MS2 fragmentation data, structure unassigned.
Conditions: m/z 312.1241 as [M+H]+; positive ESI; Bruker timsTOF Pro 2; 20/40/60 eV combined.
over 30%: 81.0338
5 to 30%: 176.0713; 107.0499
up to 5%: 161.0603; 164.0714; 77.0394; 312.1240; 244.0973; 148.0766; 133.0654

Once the [M+H]+ adduct is accounted for, M = 312.1241 - 1.0073 = 311.1168 Da.
Searched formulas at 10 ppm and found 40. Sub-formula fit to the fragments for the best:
C18H17NO4 +3.4 ppm, 100%
C8H15F2N7O4 +4.7 ppm, 100%
C13H18ClN5O2 +6.2 ppm, 100%
C12H18N5O3P +6.7 ppm, 100%
Equal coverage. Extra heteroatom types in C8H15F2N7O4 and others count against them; C18H17NO4 stands (+3.4 ppm, RDBE 11).
Peak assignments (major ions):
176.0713 C10H10NO2+, loss of C8H8O2
161.0603 C10H9O2+, loss of C8H9NO2
107.0499 C7H7O+, loss of C11H11NO3
81.0338 C5H5O+, loss of C13H13NO3
Structural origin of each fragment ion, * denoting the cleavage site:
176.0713 *N(Cc1ccco1)Cc1ccco1
107.0499 *COc1ccccc1
The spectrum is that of N,N-bis[(furan-2-yl)methyl]-2-phenoxyacetamide, C18H17NO4, SMILES c1(CN(Cc2ccco2)C(=O)COc2ccccc2)ccco1.
